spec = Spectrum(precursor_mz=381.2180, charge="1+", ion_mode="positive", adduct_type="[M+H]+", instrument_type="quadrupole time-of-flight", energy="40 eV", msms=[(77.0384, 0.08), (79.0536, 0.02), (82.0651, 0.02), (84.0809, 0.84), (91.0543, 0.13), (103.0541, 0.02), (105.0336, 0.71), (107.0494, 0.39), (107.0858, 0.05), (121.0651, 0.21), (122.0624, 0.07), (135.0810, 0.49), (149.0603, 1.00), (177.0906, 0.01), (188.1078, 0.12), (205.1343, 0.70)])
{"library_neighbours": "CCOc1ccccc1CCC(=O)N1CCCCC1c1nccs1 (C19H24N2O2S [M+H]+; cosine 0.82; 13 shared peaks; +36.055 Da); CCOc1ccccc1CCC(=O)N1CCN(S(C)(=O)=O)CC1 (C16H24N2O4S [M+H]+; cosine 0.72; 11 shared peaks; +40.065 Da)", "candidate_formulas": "C16H28N8OS (+0.1 ppm), C23H28N2O3 (+1.9 ppm), C20H32ClF3O (+3.5 ppm), C18H26F2N6O (-7.6 ppm), C20H38Cl2S (+9.5 ppm); 53 CHNOPSFCl formulas within 10 ppm", "formula": "C23H28N2O3", "diagnostic_ions": "105.0336 = benzoyl, 91.0543 = benzyl/tropylium, 84.0809 = tetrahydropyridinium (piperidine type), 77.0384 = phenyl", "rdbe": "11", "smiles": "CCOc1ccccc1CCC(=O)N1CCC(NC(=O)c2ccccc2)CC1"}
